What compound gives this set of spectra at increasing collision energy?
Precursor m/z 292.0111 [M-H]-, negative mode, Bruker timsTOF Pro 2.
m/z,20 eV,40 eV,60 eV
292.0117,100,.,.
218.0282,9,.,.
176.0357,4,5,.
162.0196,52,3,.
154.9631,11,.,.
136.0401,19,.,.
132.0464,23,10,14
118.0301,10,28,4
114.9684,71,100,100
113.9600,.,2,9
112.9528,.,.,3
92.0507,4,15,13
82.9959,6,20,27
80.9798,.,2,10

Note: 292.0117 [C13H10NO3S2-] is the top peak at low CE, replaced by 114.9684 [C4H3S2-] once the energy is high.
1. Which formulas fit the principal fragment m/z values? 162.0196 C8H4NO3-; 154.9631 C6H3OS2-; 136.0401 C7H6NO2-; 132.0464 C8H6NO-; 118.0301 C7H4NO-; 114.9684 C4H3S2-; 92.0507 C6H6N-; 82.9959 C4H3S-
2. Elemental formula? C13H11NO3S2
3. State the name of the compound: 4-[2-(thiophen-2-ylsulfanyl)acetamido]benzoic acid
4. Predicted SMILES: O=C(CSc1cccs1)Nc1ccc(C(=O)O)cc1
